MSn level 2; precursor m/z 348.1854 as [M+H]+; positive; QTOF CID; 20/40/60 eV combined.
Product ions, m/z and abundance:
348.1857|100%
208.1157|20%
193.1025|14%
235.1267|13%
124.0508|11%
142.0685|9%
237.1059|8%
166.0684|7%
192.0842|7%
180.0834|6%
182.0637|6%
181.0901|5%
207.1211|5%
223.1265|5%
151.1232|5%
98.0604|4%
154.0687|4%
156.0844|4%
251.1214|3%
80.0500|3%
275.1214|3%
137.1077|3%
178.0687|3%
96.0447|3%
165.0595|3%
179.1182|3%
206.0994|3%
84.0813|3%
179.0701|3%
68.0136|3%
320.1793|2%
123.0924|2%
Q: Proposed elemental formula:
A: C17H25N5OS
Q: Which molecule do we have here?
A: 2-(4-tert-butyl-1,3-thiazol-2-yl)-1-(1-ethyl-1H-1,2,3-triazole-4-carbonyl)piperidine
Q: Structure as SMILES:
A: CCn1cc(C(=O)N2CCCCC2c2nc(C(C)(C)C)cs2)nn1
